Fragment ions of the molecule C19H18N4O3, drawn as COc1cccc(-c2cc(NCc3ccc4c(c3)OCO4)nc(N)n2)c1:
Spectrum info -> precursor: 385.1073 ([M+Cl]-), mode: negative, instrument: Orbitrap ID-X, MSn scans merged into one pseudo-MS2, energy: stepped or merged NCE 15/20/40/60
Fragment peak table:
41.014 (5), 93.034 (5), 173.072 (4), 215.095 (4), 349.129 (100)
